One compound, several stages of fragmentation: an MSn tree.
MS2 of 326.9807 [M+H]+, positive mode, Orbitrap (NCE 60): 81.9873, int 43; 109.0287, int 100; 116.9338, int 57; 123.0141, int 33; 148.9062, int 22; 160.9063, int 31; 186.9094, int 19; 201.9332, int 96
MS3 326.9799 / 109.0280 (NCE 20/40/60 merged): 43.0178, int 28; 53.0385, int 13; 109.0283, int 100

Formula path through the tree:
C12H12BrN2O2S+, minus C6H7BrN2S gives C6H5O2+
Q: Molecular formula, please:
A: C12H11BrN2O2S
Q: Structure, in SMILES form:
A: CC(=NNC(=O)c1ccoc1C)c1ccc(Br)s1
Q: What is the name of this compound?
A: N'-[1-(5-bromo-2-thienyl)ethylidene]-2-methyl-3-furohydrazide
